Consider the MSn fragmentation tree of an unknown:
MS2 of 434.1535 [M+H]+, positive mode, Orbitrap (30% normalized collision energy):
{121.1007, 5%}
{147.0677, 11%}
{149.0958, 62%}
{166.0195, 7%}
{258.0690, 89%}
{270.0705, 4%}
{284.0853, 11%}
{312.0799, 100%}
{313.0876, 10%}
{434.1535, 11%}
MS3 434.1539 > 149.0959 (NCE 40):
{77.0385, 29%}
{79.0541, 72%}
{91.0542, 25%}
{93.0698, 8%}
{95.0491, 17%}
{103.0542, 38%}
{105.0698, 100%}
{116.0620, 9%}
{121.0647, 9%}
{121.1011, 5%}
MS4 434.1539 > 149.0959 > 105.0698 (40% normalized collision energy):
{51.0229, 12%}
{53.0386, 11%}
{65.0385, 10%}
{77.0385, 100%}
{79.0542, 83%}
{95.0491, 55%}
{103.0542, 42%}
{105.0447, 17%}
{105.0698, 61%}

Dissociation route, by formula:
C24H24N3O3S+ -(C14H11N3O2S)-> C10H13O+ -(C2H4O)-> C8H9+
Composition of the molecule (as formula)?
C24H23N3O3S
Write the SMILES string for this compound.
s1cc(-c2ccc(NC(=O)C(C)Oc3cc(C)ccc3C)cc2)n2c(=O)cc(C)nc12
